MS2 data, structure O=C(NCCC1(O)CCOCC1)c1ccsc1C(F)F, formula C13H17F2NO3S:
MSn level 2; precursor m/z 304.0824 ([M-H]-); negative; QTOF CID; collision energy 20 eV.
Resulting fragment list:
> 30 %	304.0829
5–30 %	132.9934 164.0182 170.0826 190.0699 220.0805 264.0708
≤ 5 %	284.0771
Collision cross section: 167.2
